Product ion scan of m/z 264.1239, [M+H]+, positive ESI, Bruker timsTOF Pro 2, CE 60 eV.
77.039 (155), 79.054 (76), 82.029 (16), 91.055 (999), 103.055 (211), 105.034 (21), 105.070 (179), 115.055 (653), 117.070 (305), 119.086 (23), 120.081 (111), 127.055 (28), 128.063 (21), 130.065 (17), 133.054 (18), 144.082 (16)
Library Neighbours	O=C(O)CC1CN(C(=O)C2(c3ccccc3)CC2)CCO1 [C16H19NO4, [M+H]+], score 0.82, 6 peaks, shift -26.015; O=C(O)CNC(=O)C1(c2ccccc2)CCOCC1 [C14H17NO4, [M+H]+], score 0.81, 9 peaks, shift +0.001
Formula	C14H17NO4
Fragments	117.070 C9H9+; 115.055 C9H7+; 91.055 C7H7+
Diagnostic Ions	77.039 = phenyl
Smiles	CC1(c2ccccc2)CC(=O)N(CC(O)CO)C1=O
